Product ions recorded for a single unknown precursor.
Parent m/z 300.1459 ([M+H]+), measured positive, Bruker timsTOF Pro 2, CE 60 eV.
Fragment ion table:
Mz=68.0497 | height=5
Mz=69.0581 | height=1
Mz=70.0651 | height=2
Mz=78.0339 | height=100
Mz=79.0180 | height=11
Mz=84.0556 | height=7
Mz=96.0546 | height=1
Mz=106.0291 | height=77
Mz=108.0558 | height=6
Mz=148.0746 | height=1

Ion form [M+H]+; neutral M computed as 300.1459 - 1.0073 = 299.1386.
formula_candidates=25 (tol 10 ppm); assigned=C15H17N5O2; error=+1.3 ppm; rdbe=10
Main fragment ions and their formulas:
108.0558 C5H6N3+, loss of C10H12N2O2
106.0291 C6H4NO+, loss of C9H14N4O
84.0556 C3H6N3+, loss of C12H12N2O2
79.0180 C5H3O+, loss of C10H15N5O
78.0339 C5H4N+, loss of C10H14N4O2
Substructures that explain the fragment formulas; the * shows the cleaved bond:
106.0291 *Cc1ccc(C#N)o1
84.0556 *Nc1ccn(*)n1
79.0180 *Cc1ccc(*)o1
Output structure CC(=O)Nc1ccn(C2CCN(Cc3ccc(C#N)o3)C2)n1, formula C15H17N5O2.
